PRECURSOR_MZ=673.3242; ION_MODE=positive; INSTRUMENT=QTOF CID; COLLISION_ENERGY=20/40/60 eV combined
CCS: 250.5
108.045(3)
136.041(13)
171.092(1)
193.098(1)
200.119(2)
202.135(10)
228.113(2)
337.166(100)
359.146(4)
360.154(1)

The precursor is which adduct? [2M+H]+. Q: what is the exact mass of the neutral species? 336.1586. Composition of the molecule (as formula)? C19H20N4O2. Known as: 2-[4-(3-cyclopropyl-1,2-oxazole-4-carbonyl)-1,4-diazepan-1-yl]benzonitrile. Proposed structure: N#Cc1ccccc1N1CCCN(C(=O)c2conc2C2CC2)CC1.
